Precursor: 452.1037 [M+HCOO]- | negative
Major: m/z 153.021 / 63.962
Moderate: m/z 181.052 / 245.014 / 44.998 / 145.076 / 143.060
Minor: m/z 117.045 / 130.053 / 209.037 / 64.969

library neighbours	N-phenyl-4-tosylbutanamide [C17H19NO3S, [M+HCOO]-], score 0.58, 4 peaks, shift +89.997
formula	C19H22ClN3O3S
smiles	O=C(NCCCc1ccccc1)Nc1ccc(Cl)c(N2CCCS2(=O)=O)c1
instrument	Orbitrap ID-X
collision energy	NCE 60
